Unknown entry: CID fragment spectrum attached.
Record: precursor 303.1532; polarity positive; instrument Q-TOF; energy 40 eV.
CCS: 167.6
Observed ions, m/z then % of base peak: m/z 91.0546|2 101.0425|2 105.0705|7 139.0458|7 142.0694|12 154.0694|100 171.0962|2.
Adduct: [M+H]+
Formula: C17H22N2OS
Smiles: CCc1nc(CCNC(=O)CCc2ccccc2)sc1C
